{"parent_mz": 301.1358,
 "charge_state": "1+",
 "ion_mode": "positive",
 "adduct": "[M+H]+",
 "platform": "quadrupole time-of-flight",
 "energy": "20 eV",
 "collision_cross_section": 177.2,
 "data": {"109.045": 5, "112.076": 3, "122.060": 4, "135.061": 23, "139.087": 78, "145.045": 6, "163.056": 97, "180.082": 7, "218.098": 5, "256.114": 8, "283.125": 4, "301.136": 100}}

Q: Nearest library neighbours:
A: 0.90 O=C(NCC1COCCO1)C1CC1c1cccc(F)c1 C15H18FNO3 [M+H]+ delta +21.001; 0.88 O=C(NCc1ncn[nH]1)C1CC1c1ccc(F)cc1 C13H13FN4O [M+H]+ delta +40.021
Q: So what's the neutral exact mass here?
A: 300.1274
Q: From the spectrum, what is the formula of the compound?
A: C17H17FN2O2
Q: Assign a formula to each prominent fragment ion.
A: 180.082 C10H11FNO+; 163.056 C10H8FO+; 145.045 C10H6F+; 139.087 C7H11N2O+; 135.061 C9H8F+
Q: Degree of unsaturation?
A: 10
Q: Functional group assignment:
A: amide, benzene ring, aryl fluoride
Q: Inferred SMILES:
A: O=C(Nc1noc2c1CCCC2)C1CC1c1ccc(F)cc1
Q: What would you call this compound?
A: 2-(4-fluorophenyl)-N-(4,5,6,7-tetrahydro-1,2-benzoxazol-3-yl)cyclopropane-1-carboxamide
